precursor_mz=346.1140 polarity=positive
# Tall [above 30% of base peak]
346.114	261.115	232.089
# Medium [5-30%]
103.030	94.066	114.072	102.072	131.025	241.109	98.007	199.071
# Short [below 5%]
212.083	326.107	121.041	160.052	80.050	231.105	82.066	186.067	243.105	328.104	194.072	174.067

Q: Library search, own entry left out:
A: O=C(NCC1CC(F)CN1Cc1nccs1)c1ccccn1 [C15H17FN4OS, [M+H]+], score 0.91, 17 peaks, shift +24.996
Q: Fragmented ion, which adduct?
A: [M+H]+
Q: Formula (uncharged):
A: C16H16FN5OS
Q: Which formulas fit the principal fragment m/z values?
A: 261.115 C13H14FN4O+, 241.109 C13H13N4O+, 232.089 C12H11FN3O+, 212.083 C12H10N3O+, 199.071 C9H12FN2S+, 131.025 C7H3N2O+, 114.072 C6H9FN+, 102.072 C5H9FN+
Q: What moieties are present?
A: amide; tertiary amine; nitrile; pyridine; pyrrolidine; thiazole
Q: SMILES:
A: s1ccnc1CN1CC(F)CC1CNC(=O)c1ccc(C#N)cn1
Q: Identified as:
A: 5-cyano-N-{[(2S,4S)-4-fluoro-1-[(1,3-thiazol-2-yl)methyl]pyrrolidin-2-yl]methyl}pyridine-2-carboxamide
Q: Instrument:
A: Bruker timsTOF Pro 2
Q: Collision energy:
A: 20/40/60 eV combined
Q: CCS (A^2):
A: 180.1
